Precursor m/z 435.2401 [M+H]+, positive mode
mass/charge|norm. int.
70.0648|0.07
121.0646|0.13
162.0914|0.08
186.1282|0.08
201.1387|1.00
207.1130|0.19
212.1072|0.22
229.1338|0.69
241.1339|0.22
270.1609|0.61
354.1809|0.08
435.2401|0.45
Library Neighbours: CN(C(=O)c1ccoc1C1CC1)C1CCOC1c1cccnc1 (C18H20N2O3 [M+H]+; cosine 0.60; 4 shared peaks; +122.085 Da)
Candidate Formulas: C18H36F2O9 (+0.2 ppm), C18H36ClN6O2P (+0.5 ppm), C14H33ClF2N8O3 (-0.9 ppm), C25H30N4O3 (+2.4 ppm), C13H30F4N10S (+3.8 ppm); 55 CHNOPSFCl formulas within 5 ppm
Formula: C25H30N4O3
Precursor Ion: C25H31N4O3+
Class: Organic acids and derivatives > Carboxylic acids and derivatives
Smiles: COc1cccc(CNC(=O)CN2CCC3(CC2)N=C(c2ccc(C)c(C)c2)C(=O)N3)c1
Instrument: Orbitrap ID-X
Collision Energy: NCE 30%
